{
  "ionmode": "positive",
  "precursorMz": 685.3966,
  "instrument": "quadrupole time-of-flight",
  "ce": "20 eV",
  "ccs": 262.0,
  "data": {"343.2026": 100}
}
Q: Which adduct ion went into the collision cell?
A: [2M+H]+
Q: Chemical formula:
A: C20H26N2O3
